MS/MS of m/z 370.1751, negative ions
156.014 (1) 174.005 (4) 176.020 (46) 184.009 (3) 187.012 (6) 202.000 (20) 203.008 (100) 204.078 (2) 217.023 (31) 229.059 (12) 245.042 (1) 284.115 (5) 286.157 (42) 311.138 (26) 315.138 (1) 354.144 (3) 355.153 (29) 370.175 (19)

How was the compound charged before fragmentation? [M-H]-
Empirical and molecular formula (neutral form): C18H24F3N3O2
Assign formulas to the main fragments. 286.157 C16H20N3O2-; 203.008 C7H2F3N2O2-; 176.020 C6H3F3N2O-
Which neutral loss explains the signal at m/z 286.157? C2H3F3
Rings/DBs: 7
Best-matching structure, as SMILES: COc1ccc(NC(=O)N2CCCC2C2CCCCC2)c(C(F)(F)F)n1
Instrument: Bruker timsTOF Pro 2
Which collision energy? 40 eV
Collision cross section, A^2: 186.6
